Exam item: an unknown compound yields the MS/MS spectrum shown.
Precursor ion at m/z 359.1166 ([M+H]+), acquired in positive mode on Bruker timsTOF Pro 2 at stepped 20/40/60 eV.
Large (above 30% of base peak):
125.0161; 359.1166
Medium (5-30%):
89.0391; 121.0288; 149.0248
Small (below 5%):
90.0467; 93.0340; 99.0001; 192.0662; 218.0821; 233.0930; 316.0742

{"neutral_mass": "358.1084", "precursor_ion": "C19H20ClN2O3+", "fragments": "149.0248 C8H5O3+; 125.0161 C7H6Cl+; 89.0391 C7H5+", "diagnostic_ions": "125.0161 = chlorobenzyl", "formula": "C19H19ClN2O3", "rdbe": "11", "groups": "carboxylic acid; amide; tertiary amine; benzene ring; piperazine; aryl chloride", "smiles": "O=C(O)c1ccc(C(=O)N2CCN(Cc3ccccc3Cl)CC2)cc1"}
